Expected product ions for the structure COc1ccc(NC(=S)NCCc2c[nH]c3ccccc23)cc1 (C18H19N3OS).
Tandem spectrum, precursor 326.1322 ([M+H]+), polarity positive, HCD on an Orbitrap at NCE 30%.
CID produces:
1) "183.0587","7.4"
2) "166.0321","3.6"
3) "144.0805","100.0"
4) "124.0753","5.9"
